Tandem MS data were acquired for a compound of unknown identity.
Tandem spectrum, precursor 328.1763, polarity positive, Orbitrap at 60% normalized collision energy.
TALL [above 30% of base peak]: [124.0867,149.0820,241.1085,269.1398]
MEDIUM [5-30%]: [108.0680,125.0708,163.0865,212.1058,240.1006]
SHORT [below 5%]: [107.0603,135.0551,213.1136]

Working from [M+H]+: M = 328.1763 - 1.0073 = 327.1690 Da.
Candidate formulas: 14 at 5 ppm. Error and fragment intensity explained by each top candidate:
C9H25N7O4S +0.5 ppm, 39%
C12H22ClN9 +1.1 ppm, 92%
C17H21N5O2 -1.5 ppm, 100%
C12H21F4N5O +2.4 ppm, 78%
C10H26FN7S2 +4.6 ppm, 40%
C17H21N5O2 explains the most fragment signal, so it is taken as the formula (-1.5 ppm, 10 rings plus double bonds).
Diagnostic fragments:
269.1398 C15H17N4O+, loss of C2H5NO
241.1085 C13H13N4O+, loss of C4H9NO
163.0865 C9H11N2O+, loss of C8H11N3O
149.0820 C7H9N4+, loss of C10H13NO2
124.0867 C6H10N3+, loss of C11H12N2O2
108.0680 C6H8N2+, loss of C11H14N3O2
107.0603 C6H7N2+, loss of C11H15N3O2
ID: C(C)(=O)N=C(Nc1ccc(OCC)cc1)Nc1nc(C)cc(C)n1  FORMULA: C17H21N5O2
